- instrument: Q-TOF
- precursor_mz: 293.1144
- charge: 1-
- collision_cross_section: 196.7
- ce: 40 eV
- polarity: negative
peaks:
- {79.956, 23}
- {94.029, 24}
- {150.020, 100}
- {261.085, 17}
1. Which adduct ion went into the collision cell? [M-H]-
2. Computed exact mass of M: 294.1216
3. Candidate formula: C14H18N2O5
4. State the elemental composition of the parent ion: C14H17N2O5-
5. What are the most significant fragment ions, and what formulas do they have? 150.020 C7H4NO3-; 94.029 C5H4NO-
6. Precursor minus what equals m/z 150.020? C7H13NO2
7. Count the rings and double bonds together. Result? 7
8. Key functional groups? ester; amide; lactam; methoxy; furan
9. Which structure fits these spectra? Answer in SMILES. COC(=O)Cc1occc1C(=O)NC1CCC(=O)N(C)C1
